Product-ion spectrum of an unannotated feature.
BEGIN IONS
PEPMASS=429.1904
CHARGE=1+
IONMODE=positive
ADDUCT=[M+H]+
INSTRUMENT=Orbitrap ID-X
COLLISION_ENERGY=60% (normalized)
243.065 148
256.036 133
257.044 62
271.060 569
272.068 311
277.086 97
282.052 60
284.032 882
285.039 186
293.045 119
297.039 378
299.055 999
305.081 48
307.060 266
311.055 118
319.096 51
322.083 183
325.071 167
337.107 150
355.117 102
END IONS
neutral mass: 428.1835
precursor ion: C24H29O7+
fragments: 299.055 C16H11O6+, 297.039 C16H9O6+, 284.032 C15H8O6+, 272.068 C15H12O5+, 271.060 C15H11O5+
formula: C24H28O7
rdbe: 11
class: Benzopyrans / 1-benzopyrans
np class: Shikimates and Phenylpropanoids > Xanthones
groups: phenol; alcohol; methoxy; benzene ring; prenyl
smiles: COc1c(O)cc2oc3cc(O)c(CC=C(C)C)c(O)c3c(=O)c2c1CCC(C)(C)O
name: Garcinone d
main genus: Garcinia
